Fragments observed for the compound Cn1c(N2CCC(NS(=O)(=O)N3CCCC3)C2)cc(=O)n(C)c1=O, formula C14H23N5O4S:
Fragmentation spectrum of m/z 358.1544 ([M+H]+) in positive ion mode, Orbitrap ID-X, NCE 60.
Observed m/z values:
strong (>30%): 168.077 [C7H10N3O2+] 82.029
medium (5-30%): 287.081 [C10H15N4O4S+] 196.108 [C9H14N3O2+] 188.049 173.038 [C6H9N2O2S+] 137.071 109.076 82.065 81.045 [C4H5N2+] 80.049 72.081 [C4H10N+] 69.045 68.049 [C4H6N+] 56.050 [C3H6N+] 54.034 [C3H4N+]
